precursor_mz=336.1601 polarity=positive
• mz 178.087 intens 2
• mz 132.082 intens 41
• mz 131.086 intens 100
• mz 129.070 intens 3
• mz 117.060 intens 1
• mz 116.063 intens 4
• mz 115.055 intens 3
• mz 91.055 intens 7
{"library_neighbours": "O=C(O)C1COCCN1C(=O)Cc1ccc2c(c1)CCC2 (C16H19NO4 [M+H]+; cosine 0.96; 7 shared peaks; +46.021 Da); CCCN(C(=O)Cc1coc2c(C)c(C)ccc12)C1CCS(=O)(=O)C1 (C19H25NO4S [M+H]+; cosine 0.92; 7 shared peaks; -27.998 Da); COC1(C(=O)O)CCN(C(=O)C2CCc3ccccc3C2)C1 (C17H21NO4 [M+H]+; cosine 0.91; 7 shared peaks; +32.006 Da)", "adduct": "[M+H]+", "neutral_mass": "335.1521", "formula": "C21H21NO3", "fragments": "132.082 C9H10N+, 131.086 C10H11+, 91.055 C7H7+", "smiles": "O=C(O)C1CCN(C(=O)Cc2ccc3c(c2)CCC3)c2ccccc21", "instrument": "Bruker timsTOF Pro 2", "collision_energy": "40 eV", "ccs": "181.1"}
